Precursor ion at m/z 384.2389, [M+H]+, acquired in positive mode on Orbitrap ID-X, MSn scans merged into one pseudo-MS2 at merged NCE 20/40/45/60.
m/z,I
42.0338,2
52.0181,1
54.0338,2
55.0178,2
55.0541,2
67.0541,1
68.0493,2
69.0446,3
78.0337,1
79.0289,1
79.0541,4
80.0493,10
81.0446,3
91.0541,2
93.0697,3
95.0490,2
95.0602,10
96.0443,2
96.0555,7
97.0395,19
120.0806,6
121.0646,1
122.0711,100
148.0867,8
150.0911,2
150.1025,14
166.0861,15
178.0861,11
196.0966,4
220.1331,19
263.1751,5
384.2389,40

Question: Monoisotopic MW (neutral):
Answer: 383.2321
Question: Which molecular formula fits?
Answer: C21H29N5O2
Question: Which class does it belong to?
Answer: Diazinanes / Piperazines
Question: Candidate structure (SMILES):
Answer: O=C1C2C3CCC(C3)C2C(=O)N1CCCCN1CCN(c2ncccn2)CC1
Question: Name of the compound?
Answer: Tandospirone
